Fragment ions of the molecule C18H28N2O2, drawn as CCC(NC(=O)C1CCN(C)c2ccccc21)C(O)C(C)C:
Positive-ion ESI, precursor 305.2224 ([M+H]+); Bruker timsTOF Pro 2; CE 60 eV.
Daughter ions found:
77.0393: 83
91.0551: 194
103.0547: 36
104.0505: 40
105.0707: 109
106.0665: 79
115.0548: 117
117.0585: 573
118.0657: 427
129.0704: 44
130.0659: 1000
131.0735: 954
132.0812: 767
144.0815: 140
146.0607: 62
146.0971: 784
